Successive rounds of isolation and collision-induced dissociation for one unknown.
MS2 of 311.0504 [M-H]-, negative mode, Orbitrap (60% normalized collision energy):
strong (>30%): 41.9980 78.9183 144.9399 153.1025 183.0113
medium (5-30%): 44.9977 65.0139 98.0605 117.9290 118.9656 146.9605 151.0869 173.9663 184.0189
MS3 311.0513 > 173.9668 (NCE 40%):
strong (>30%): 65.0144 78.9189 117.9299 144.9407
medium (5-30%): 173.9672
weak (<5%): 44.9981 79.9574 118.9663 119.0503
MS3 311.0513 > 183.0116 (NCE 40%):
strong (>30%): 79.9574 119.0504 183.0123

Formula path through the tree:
C12H16BrN4O- -(C8H11NO)-> C4H5BrN3-
Molecular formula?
C12H17BrN4O
Annotated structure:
NC1CC2CC(C(=O)NCc3[nH]ncc3Br)CC12
